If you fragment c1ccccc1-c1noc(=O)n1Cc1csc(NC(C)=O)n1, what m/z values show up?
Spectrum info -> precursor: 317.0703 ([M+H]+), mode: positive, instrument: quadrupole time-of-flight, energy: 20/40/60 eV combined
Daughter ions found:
**Dominant [> 30 %]** 113.0175 [C4H5N2S+],155.0283 [C6H7N2OS+]
**Intermediate [5–30 %]** 70.9953,86.0061 [C3H4NS+],115.0133,157.0242,275.0602 [C12H11N4O2S+],317.0706 [C14H13N4O3S+]
**Minor [≤ 5 %]** 69.0450,96.0450
